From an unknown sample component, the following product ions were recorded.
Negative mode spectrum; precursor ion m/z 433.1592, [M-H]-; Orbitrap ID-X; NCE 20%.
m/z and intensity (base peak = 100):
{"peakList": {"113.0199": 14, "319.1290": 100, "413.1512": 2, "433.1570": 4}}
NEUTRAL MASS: 434.1667
FORMULA: C23H20F2N6O
RDBE: 16
GROUPS: amide; aniline nitrogen; benzene ring; pyrazole; aryl fluoride
SMILES: Cc1nn(-c2ccc(Nc3ccc(NC(=O)c4c(F)cccc4F)cc3)nn2)c(C)c1C
